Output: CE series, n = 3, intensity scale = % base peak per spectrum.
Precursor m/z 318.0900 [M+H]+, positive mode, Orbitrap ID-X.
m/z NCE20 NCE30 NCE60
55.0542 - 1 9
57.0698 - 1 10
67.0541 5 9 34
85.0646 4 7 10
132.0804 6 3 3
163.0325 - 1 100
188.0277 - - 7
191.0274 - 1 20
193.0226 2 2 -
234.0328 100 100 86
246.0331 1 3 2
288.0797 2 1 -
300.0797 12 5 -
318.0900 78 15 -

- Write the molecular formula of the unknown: C15H15N3O3S
- Enter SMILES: O=c1c2c3cccnc3sc2n(C)c(=O)n1CC1CCCO1
